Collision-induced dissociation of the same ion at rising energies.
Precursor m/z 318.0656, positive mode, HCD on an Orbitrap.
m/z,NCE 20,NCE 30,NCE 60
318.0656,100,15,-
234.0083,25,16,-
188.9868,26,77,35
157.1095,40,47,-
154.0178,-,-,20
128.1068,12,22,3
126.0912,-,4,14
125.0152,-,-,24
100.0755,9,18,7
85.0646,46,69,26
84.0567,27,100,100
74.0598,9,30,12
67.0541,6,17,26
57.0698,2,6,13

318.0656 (C14H18Cl2NO3+) dominates at low energy and 84.0567 (C5H8O+) at high energy.
{"adduct": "[M+H]+", "fragments": "234.0083 C9H10Cl2NO2+; 188.9868 C8H7Cl2O+; 157.1095 C8H15NO2+; 128.1068 C7H14NO+; 126.0912 C7H12NO+; 125.0152 C7H6Cl+; 100.0755 C5H10NO+; 85.0646 C5H9O+", "formula": "C14H17Cl2NO3", "smiles": "c1cc(OC(C)C(=O)NCC2CCCO2)c(Cl)cc1Cl"}
